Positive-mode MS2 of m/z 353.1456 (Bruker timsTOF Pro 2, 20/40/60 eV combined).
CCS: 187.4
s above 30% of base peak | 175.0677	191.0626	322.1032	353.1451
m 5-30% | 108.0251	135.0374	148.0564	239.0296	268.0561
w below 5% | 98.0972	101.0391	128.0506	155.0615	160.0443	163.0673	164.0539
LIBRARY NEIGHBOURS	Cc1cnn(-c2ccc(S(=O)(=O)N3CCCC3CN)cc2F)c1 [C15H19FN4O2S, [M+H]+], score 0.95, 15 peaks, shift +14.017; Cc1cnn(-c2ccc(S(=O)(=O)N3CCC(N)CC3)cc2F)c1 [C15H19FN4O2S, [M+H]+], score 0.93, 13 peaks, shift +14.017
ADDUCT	[M+H]+
FORMULA	C16H21FN4O2S
NEUTRAL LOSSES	CH5N (methylamine) to 322.1032
SMILES	CNCC1CCCN1S(=O)(=O)c1ccc(-n2cc(C)cn2)c(F)c1
NAME	({1-[3-fluoro-4-(4-methyl-1H-pyrazol-1-yl)benzenesulfonyl]pyrrolidin-2-yl}methyl)(methyl)amine
